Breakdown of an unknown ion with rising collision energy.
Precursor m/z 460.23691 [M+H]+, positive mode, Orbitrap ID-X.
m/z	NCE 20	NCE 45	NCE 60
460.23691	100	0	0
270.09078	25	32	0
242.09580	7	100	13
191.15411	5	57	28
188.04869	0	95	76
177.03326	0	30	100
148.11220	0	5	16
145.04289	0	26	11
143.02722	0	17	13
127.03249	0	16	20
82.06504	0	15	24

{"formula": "C23H33N5O3S", "smiles": "CCn1cnc(S(=O)(=O)N2CCC(C(=O)N3CCN(c4cc(C)ccc4C)CC3)CC2)c1", "name": "1-(2,5-DIMETHYLPHENYL)-4-{1-[(1-ETHYL-1H-IMIDAZOL-4-YL)SULFONYL]PIPERIDINE-4-CARBONYL}PIPERAZINE"}
